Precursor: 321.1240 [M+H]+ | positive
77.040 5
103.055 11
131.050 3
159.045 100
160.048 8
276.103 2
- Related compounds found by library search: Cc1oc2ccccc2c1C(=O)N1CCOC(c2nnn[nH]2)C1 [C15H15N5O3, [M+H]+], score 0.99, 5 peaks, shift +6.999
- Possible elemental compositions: C19H16N2O3 (+2.0 ppm), C9H22F2N4O2S2 (+4.7 ppm), C9H17ClF4N6 (+8.7 ppm), C11H23ClF2N2O2S (+9.5 ppm); 57 CHNOPSFCl formulas within 10 ppm
- Determine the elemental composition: C19H16N2O3
- Annotated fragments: 159.045 C10H7O2+, 103.055 C8H7+, 77.040 C6H5+
- What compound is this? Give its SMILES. c12ccccc1CC(C(N)=O)N2C(=O)c1c(C)oc2ccccc12
- Name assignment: (2S)-1-(2-methyl-1-benzofuran-3-carbonyl)-2,3-dihydro-1H-indole-2-carboxamide
- Which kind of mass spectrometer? Bruker timsTOF Pro 2
- Which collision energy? 20/40/60 eV combined
- CCS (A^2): 171.0
